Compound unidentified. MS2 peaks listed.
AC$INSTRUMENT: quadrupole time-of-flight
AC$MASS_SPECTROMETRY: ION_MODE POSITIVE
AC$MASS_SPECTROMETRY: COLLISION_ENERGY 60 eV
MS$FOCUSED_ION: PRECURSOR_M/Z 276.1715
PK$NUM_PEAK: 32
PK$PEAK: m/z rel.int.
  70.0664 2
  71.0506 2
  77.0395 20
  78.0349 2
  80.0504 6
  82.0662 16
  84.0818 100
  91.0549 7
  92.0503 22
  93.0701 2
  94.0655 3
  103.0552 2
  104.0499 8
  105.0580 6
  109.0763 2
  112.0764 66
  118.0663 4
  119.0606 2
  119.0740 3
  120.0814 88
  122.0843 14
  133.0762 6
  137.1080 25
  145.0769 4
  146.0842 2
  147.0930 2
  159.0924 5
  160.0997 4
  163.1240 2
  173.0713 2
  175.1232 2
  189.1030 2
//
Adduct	[M+H]+
Fragments	137.1080 C8H13N2+; 122.0843 C7H10N2+; 120.0814 C8H10N+; 112.0764 C6H10NO+; 92.0503 C6H6N+; 84.0818 C5H10N+; 82.0662 C5H8N+; 77.0395 C6H5+
Formula	C15H21N3O2
Smiles	CCc1ccc(C)nc1NC(=O)C1CCCC(=O)N1C
